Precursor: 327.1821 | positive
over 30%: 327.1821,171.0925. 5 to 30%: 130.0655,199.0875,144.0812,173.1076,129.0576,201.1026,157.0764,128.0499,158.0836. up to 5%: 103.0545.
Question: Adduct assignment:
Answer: [M+H]+
Question: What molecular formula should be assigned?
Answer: C18H22N4O2
Question: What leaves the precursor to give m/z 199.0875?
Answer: C6H12N2O
Question: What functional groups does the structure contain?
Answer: amide; benzene ring; pyridine; pyrrolidine
Question: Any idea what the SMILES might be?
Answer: CC1CN(C(=O)c2cc(N(C)C)nc3ccccc23)CC1C(N)=O
Question: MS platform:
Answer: Bruker timsTOF Pro 2
Question: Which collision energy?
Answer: 20/40/60 eV combined
Question: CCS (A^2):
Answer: 179.3
